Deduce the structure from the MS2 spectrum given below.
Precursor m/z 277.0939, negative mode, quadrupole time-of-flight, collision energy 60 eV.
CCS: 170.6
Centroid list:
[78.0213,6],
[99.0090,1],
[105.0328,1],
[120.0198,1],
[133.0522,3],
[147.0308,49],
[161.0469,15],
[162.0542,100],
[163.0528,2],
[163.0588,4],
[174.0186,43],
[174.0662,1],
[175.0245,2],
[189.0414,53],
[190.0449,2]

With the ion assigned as [M-H]-, the free molecule has mass 277.0939 + 1.0073 = 278.1012.
Candidates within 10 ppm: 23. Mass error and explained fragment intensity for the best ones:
C12H22O3S2 +0.5 ppm, 93%
C12H14N4O4 -1.2 ppm, 99%
C11H18O8 +3.6 ppm, 94%
C10H19FN4S2 -8.4 ppm, 96%
m/z 99.0090 -> C4H3O3- (from C12H14N4O4); no match within C10H19FN4S2.
Consensus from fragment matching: C12H14N4O4 (-1.2 ppm error, RDBE 8).
Diagnostic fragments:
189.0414 C8H5N4O2-, loss of C4H8O2
161.0469 C7H5N4O-, loss of C5H8O3
133.0522 C6H5N4-, loss of C6H8O4
We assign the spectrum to 3-({1,3-dimethyl-2-oxo-1H,2H,3H-imidazo[4,5-b]pyridin-5-yl}carbamoyl)propanoic acid, formula C12H14N4O4, SMILES Cn1c(=O)n(C)c2nc(NC(=O)CCC(=O)O)ccc21.
